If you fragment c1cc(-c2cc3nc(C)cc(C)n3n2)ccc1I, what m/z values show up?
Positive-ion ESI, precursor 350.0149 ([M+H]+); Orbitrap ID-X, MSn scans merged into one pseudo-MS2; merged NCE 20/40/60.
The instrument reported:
mz: 350.014; 223.110; 147.079; 222.103; 76.031; 81.045; 42.034; 142.052; 50.015; 80.049; 221.095; 208.087; 196.099; 207.079; 115.042; 220.087; 53.039
Int.: 100; 69; 18; 16; 9; 9; 6; 6; 4; 4; 4; 3; 3; 3; 3; 3; 2
